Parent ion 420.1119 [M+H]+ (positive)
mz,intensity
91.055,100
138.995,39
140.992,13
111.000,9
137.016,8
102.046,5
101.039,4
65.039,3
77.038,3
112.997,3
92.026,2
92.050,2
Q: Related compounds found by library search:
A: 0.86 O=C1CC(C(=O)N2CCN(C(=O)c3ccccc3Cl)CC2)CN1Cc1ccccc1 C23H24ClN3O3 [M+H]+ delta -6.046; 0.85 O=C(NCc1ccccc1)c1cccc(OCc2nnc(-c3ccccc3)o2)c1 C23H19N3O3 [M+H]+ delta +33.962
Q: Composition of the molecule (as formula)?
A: C23H18ClN3O3
Q: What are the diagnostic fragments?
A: 91.055 = benzyl/tropylium, 77.038 = phenyl
Q: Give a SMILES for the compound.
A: O=C(NCc1ccccc1)c1cccc(OCc2nnc(-c3ccc(Cl)cc3)o2)c1
Q: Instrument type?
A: Bruker timsTOF Pro 2
Q: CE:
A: 60 eV
Q: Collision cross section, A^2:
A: 206.0
